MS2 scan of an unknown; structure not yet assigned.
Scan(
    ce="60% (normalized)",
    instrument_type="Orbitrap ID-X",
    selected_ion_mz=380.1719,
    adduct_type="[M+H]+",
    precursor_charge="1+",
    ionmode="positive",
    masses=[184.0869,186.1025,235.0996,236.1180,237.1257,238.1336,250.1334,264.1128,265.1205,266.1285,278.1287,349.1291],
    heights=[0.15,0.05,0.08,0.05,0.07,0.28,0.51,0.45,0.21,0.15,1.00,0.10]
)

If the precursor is [M+H]+, then M = 380.1719 - 1.0073 = 379.1646 Da.
Within 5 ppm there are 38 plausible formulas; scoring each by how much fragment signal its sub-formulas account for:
C11H23FN9O3P +0.2 ppm, 87%
C20H21N5O3 +0.5 ppm, 100%
C12H22F5N5O3 +0.9 ppm, 91%
C12H25N7O5S +2.2 ppm, 94%
Final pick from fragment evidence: C20H21N5O3, at +0.5 ppm, RDBE 13.
Product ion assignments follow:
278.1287 C17H16N3O+, loss of C3H6N2O2
266.1285 C16H16N3O+, loss of C4H6N2O2
264.1128 C16H14N3O+, loss of C4H8N2O2
250.1334 C16H16N3+, loss of C4H6N2O3
238.1336 C15H16N3+, loss of C5H6N2O3
Fragmentation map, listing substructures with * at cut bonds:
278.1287 *Cn1c2c(c(=O)n3nc(-c4cccc(C)c4)cc13)CCC2
266.1285 *n1c2c(c(=O)n3nc(-c4cccc(C)c4)cc13)CCC2
264.1128 *n1c2c(c(=O)n3nc(-c4cccc(C)c4)cc13)CCC2
Taken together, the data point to CNC(=O)NC(=O)Cn1c2c(c(=O)n3nc(-c4cccc(C)c4)cc13)CCC2 (C20H21N5O3).
